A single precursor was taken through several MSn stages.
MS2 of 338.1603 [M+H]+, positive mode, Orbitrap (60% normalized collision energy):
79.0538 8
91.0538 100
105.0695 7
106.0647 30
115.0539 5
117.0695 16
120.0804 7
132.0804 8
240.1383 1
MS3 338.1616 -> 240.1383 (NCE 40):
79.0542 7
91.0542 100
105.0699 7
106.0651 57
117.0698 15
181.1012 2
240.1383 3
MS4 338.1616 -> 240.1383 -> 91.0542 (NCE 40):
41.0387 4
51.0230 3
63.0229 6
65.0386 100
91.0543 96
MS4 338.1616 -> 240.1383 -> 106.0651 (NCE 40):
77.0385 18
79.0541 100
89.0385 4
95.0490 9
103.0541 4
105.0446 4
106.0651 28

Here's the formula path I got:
C18H20N5O2+ -(C2H2N4O)-> C16H18NO+ -(C9H11NO)-> C7H7+
C18H20N5O2+ -(C2H2N4O)-> C16H18NO+ -(C9H10O)-> C7H8N+
FORMULA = C18H19N5O2
SMILES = C(O)C(Cc1ccccc1)NC(=O)C(c1ccccc1)n1cnnn1
